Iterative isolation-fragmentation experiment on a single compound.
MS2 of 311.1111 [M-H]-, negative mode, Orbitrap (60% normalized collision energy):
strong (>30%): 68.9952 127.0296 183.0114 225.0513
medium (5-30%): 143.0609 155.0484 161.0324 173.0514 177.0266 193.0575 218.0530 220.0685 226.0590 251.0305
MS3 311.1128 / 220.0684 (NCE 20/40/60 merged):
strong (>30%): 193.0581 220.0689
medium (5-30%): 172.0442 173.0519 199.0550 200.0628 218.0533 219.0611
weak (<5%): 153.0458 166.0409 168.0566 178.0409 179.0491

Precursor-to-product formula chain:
C14H14F3N4O-, minus C3H6FNO gives C11H8F2N3-
1. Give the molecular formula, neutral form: C14H15F3N4O
2. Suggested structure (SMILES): CCNC(=O)CN(C)c1nc(C(F)(F)F)nc2ccccc12
